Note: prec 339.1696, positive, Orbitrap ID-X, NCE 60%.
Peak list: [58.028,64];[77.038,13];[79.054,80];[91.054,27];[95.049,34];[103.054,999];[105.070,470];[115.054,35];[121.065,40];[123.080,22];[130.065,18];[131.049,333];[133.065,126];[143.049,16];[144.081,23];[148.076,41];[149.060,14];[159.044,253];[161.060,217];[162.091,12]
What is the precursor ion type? [M+H]+
Which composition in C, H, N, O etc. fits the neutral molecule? C20H22N2O3
Substructure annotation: amide; benzene ring
Structure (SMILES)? CNC(=O)c1cccc(CCNC(=O)c2cccc3c2CCOC3)c1
